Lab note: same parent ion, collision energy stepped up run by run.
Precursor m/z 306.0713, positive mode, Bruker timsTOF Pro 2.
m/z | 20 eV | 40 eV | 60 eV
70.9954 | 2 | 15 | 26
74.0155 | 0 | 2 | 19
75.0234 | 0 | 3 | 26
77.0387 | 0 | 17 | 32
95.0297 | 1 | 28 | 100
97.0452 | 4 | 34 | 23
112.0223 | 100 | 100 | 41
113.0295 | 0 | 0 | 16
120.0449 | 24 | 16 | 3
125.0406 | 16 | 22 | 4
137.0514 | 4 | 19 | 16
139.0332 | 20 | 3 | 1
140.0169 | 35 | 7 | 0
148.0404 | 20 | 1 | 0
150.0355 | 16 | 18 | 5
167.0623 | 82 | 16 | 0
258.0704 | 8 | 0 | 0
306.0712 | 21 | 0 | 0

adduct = [M+H]+
fragments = 167.0623 C8H8FN2O+, 125.0406 C7H6FO+, 113.0295 C5H7NS+, 97.0452 C6H6F+, 95.0297 C6H4F+, 77.0387 C6H5+, 75.0234 C6H3+
formula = C14H12FN3O2S
smiles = C(Oc1ccccc1F)c1noc(Cc2csc(C)n2)n1
